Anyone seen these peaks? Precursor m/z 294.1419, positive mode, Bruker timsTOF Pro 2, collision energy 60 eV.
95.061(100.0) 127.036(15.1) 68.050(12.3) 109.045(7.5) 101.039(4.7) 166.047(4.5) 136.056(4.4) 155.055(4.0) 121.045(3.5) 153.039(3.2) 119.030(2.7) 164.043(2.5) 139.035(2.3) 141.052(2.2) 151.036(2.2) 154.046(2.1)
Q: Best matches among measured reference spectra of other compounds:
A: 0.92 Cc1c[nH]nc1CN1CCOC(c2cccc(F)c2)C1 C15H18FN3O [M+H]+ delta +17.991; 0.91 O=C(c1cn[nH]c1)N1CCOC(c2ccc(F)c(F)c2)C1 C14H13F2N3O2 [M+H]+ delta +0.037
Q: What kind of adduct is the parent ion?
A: [M+H]+
Q: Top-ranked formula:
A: C15H17F2N3O
Q: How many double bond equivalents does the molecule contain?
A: 8
Q: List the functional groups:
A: tertiary amine, benzene ring, morpholine, pyrazole, aryl fluoride
Q: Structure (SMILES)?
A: O1CCN(Cc2n[nH]cc2C)CC1c1ccc(F)cc1F
